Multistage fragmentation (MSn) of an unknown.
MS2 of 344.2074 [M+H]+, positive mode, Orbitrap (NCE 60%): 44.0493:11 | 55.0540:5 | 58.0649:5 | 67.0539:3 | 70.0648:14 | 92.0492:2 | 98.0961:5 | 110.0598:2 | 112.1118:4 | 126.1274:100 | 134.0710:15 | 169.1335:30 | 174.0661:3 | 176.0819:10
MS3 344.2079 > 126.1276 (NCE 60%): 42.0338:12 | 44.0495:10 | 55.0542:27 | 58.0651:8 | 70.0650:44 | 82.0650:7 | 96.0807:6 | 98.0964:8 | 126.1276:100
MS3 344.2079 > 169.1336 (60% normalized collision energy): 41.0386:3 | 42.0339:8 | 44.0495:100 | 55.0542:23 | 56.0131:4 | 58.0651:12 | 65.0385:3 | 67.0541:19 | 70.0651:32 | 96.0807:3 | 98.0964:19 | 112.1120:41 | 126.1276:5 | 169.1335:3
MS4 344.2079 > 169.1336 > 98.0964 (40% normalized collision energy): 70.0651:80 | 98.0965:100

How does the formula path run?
C18H26N5O2+ -(C10H10N4O2)-> C8H16N+
C18H26N5O2+ -(C9H9N3O)-> C9H17N2O+ -(C3H5NO)-> C6H12N+
Molecular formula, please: C18H25N5O2. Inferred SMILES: Cc1nc(-c2cccc(NC(=O)NCCC3CCN(C)CC3)c2)no1.
